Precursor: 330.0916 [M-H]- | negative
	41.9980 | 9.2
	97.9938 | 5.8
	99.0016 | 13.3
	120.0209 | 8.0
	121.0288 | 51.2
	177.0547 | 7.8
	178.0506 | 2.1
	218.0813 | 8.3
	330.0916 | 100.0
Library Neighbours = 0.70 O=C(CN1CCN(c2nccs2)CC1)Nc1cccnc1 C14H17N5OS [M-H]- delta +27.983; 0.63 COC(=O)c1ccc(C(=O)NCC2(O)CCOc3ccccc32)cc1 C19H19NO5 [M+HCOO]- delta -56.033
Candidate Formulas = C16H17N3O3S (-0.6 ppm), C13H21ClF3NOS (+1.3 ppm), C9H17N9OS2 (-2.6 ppm); 34 CHNOPSFCl formulas within 5 ppm
Formula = C16H17N3O3S
Smiles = COC(=O)c1ccc(C(=O)NC2CCN(c3nccs3)C2)cc1
Instrument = Orbitrap ID-X
Collision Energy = merged NCE 20/45/60
